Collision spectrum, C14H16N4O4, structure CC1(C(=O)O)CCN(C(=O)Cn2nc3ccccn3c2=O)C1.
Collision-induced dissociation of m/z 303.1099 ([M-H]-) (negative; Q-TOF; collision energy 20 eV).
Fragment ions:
[93.045,80]
[128.071,543] C6H10NO2-
[166.074,141]
[183.077,87]
[259.120,202] C13H15N4O2-
[303.110,999] C14H15N4O4-
